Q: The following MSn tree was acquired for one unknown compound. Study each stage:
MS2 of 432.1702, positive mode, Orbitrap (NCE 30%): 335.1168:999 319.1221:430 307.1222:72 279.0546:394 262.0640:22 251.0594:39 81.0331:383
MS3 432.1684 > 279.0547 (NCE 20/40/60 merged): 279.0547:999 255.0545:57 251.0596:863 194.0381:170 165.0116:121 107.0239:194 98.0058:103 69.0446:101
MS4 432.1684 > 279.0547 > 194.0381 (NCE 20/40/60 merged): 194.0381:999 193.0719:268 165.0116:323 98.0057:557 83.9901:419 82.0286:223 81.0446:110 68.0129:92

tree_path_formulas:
C20H26N5O4S+ -(C9H15NO)-> C11H11N4O3S+
1. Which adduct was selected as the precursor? [M+H]+
2. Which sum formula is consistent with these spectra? C20H25N5O4S
3. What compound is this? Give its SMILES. Cn1c(=O)c2c(SCC(=O)NCc3ccco3)nc(CC(C)(C)C)nc2n(C)c1=O
